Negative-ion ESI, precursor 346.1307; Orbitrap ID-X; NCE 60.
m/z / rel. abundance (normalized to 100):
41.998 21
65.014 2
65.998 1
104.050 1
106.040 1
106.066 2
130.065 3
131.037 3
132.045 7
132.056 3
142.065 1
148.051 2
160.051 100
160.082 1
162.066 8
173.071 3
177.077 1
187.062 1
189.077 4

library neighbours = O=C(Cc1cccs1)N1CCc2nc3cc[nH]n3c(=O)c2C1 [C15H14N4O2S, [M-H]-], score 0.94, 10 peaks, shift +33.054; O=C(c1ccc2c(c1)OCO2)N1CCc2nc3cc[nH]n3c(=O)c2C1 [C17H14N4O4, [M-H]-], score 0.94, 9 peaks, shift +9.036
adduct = [M-H]-
formula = C19H17N5O2
fragments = 189.077 C9H9N4O-, 162.066 C8H8N3O-, 160.051 C8H6N3O-, 132.056 C7H6N3-, 41.998 CNO-
rdbe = 14
smiles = O=C(Cc1c[nH]c2ccccc12)N1CCc2nc3cc[nH]n3c(=O)c2C1
